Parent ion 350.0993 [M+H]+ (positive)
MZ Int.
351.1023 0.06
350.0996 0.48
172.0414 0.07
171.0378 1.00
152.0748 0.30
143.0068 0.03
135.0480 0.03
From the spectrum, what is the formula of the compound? C15H21ClFNO3S
Neutral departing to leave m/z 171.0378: C6H13NO3S
DBE: 5
Identify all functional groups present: amide; sulfone; benzene ring; aryl fluoride; aryl chloride
What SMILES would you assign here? CC(CCS(C)(=O)=O)NC(=O)C(C)(C)c1ccc(Cl)cc1F
Instrument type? Bruker timsTOF Pro 2
Collision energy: 20 eV
Collision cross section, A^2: 175.1
